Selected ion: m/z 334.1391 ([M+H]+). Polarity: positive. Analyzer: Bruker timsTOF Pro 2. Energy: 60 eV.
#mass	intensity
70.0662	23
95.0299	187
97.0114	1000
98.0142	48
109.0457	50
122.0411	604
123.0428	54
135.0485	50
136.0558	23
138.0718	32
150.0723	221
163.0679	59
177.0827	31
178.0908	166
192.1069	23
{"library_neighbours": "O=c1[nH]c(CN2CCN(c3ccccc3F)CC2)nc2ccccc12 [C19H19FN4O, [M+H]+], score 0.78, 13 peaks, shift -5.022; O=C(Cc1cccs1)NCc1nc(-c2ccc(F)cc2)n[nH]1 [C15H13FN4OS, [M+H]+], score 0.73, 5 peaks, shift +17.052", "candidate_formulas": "C10H20N7O4P (+1.2 ppm), C17H20FN3OS (+2.1 ppm), C9H24FN5O3S2 (+4.1 ppm), C11H23Cl2F2N5 (+5.9 ppm), C10H17F2N9S (+6.8 ppm); 51 CHNOPSFCl formulas within 10 ppm", "formula": "C17H20FN3OS", "precursor_ion": "C17H21FN3OS+", "fragments": "178.0908 C10H11FN2+, 163.0679 C9H8FN2+, 150.0723 C9H9FN+, 122.0411 C7H5FN+, 95.0299 C6H4F+", "diagnostic_ions": "109.0457 = fluorobenzyl", "smiles": "O=C(CN1CCN(c2ccc(F)cc2)CC1)NCc1cccs1"}
